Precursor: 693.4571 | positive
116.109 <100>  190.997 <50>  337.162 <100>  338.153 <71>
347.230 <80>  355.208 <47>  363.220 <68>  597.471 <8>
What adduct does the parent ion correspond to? [2M+H]+. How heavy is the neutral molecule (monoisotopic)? 346.2256. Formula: C20H30N2O3. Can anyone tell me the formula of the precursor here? C40H61N4O6+. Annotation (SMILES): CN(CC1CC(O)C1)C(=O)NC1CC(OCc2ccccc2)C1(C)C. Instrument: Bruker timsTOF Pro 2. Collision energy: 60 eV. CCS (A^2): 254.4.
